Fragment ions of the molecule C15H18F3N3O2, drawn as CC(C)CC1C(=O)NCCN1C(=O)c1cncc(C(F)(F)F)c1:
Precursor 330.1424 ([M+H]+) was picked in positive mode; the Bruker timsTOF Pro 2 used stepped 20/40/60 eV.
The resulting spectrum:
          Product m/z    relative abundance                 label
=================================================================
             217.0588                   100            C9H8F3N2O+
             302.1477                    73          C14H19F3N3O+
             174.0166                    71             C7H3F3NO+
             146.0215                    63              C6H3F3N+
             330.1429                    25         C15H19F3N3O2+
              86.0971                    13               C5H12N+
             176.0323                    11             C7H5F3NO+
             126.0155                     8              C6H2F2N+
